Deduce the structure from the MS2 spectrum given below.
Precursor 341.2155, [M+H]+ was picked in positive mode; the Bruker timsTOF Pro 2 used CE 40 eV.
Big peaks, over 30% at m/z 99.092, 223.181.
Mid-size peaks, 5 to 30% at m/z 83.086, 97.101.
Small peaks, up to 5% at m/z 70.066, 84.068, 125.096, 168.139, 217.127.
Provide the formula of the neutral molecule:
C17H26F2N4O
Structure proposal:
CC1(CC(=O)N2CCN(Cc3nccn3C(F)F)CC2)CCCC1
So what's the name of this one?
1-(4-{[1-(difluoromethyl)-1H-imidazol-2-yl]methyl}piperazin-1-yl)-2-(1-methylcyclopentyl)ethan-1-one
